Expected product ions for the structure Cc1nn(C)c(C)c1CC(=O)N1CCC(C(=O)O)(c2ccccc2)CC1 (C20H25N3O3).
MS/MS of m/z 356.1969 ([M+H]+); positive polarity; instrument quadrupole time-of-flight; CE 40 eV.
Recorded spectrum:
| m/e | Abund | Annotation |
| --- | --- | --- |
| 123.0921 | 999 | C7H11N2+ |
| 151.0868 | 77 | C8H11N2O+ |
| 160.1122 | 77 | C11H14N+ |
| 206.1178 | 32 | C12H16NO2+ |
| 356.1971 | 40 | C20H26N3O3+ |
CCS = 193.8
